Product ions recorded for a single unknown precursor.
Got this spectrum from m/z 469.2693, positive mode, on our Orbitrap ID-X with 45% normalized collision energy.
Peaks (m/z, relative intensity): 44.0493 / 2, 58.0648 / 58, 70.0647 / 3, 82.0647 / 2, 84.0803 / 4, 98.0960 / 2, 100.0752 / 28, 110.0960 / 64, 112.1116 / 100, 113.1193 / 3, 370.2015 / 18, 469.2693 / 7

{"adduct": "[M+H]+", "formula": "C27H36N2O5", "smiles": "CCC(=O)N1CCOc2c(cc(-c3ccc(OC)c(OC)c3)cc2OCC2CCCN(C)C2)C1", "name": "I-CBP112"}
